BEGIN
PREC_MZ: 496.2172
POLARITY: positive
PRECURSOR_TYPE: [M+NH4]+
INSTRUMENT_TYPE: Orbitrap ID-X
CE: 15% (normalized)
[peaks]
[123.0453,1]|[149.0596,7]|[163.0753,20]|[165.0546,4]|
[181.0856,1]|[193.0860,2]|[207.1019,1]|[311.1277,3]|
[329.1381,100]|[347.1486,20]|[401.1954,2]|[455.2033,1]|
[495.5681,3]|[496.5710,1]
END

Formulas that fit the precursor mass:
C23H31ClF4N2S (+0.2 ppm), C24H30O10 (-1.1 ppm), C20H35ClN4O3S2 (-1.1 ppm), C16H36FN4O5PS2 (-3.1 ppm), C15H31N10O2PS2 (+4.9 ppm); 152 CHNOPSFCl formulas within 5 ppm
Molecular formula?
C24H30O10
Assign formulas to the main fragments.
347.1486 C19H23O6+, 329.1381 C19H21O5+, 163.0753 C10H11O2+
What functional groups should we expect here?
ketone, phenol, alcohol, glycoside, benzene ring
Resolved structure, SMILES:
O=C(CCc1ccc(O)c(O)c1)CC(CCc1ccc(O)c(O)c1)OC1OCC(O)C(O)C1O
Q: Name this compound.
Oregonin
Which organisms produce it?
Alnus hirsuta, Alnus japonica, among others
